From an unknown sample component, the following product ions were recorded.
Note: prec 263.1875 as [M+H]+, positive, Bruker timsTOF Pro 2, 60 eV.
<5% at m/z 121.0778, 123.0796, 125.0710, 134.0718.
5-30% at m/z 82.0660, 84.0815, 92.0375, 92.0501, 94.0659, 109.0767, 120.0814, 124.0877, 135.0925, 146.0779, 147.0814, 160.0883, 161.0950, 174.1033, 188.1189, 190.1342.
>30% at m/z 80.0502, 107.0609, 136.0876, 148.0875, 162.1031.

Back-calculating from [M+H]+, 263.1875 - 1.0073 yields a neutral mass of 262.1802 Da.
We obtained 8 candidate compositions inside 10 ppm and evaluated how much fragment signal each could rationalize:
C11H23FN4O2 -1.1 ppm, 5%
C12H27N2O2P -3.0 ppm, 13%
C14H22N4O +3.3 ppm, 99%
C13H27ClN2O -3.7 ppm, 6%
C7H19FN10 +9.2 ppm, 68%
The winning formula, C14H22N4O, shows a +3.3 ppm deviation and RDBE 6.
Interpretation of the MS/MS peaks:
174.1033 C10H12N3+, loss of C4H11NO
162.1031 C9H12N3+, loss of C5H11NO
148.0875 C8H10N3+, loss of C6H13NO
136.0876 C7H10N3+, loss of C7H13NO
124.0877 C6H10N3+, loss of C8H13NO
107.0609 C6H7N2+, loss of C8H16N2O
94.0659 C6H8N+, loss of C8H15N3O
84.0815 C5H10N+, loss of C9H13N3O; tetrahydropyridinium (piperidine type)
80.0502 C5H6N+, loss of C9H17N3O
Cleaved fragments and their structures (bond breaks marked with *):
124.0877 *N(*)c1ncc(C)c(C)n1
107.0609 *c1ncc(C)c(C)n1
84.0815 *C1CCCN(*)C1
80.0502 *C1CCCN(*)C1
Final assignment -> N-[1-(4,5-dimethylpyrimidin-2-yl)piperidin-3-yl]propanamide, C14H22N4O, C1CCN(c2ncc(C)c(C)n2)CC1NC(=O)CC
